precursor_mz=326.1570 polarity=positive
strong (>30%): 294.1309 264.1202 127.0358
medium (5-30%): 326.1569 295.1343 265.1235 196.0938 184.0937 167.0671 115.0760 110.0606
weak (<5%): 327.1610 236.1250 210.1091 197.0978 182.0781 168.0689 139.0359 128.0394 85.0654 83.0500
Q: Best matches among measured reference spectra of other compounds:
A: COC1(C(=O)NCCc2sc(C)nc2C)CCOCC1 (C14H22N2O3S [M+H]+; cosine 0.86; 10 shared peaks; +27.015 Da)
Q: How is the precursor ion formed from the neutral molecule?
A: [M+H]+
Q: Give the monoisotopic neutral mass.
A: 325.1489
Q: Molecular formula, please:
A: C17H21F2NO3
Q: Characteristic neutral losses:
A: CH4O (methanol) to 294.1309
Q: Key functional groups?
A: amide, methoxy, benzene ring, pyrrolidine, aryl fluoride
Q: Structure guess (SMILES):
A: COC1(C(=O)N2CCC(c3c(F)cccc3F)C2)CCOCC1
Q: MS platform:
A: Bruker timsTOF Pro 2
Q: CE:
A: stepped 20/40/60 eV
Q: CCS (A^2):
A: 171.7
